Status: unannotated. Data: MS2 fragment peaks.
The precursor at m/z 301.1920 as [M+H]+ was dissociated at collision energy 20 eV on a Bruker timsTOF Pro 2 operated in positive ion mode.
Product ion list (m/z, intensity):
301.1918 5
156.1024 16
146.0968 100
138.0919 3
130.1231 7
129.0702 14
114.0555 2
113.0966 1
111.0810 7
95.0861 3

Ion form [M+H]+; neutral M computed as 301.1920 - 1.0073 = 300.1847.
18 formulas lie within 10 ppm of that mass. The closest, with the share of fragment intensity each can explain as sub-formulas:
C9H26FN6O2P +2.8 ppm, 80%
C18H24N2O2 +3.1 ppm, 100%
C8H22F2N8O2 +4.5 ppm, 80%
C11H21FN8O +8.3 ppm, 79%
Most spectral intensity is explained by C18H24N2O2; it sits at +3.1 ppm with RDBE 8.
Working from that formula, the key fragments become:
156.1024 C8H14NO2+, loss of C10H11N
146.0968 C10H12N+, loss of C8H13NO2
130.1231 C7H16NO+, loss of C11H9NO
129.0702 C10H9+, loss of C8H16N2O2
111.0810 C7H11O+, loss of C11H14N2O
Which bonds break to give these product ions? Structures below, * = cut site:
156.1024 *C(=O)NCCC1CCCCO1
146.0968 *NC1C2Cc3ccccc3C21
130.1231 *NCCC1CCCCO1
129.0702 *C1C2Cc3ccccc3C12
Assigned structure O=C(NCCC1CCCCO1)NC1C2Cc3ccccc3C21; molecular formula C18H24N2O2.
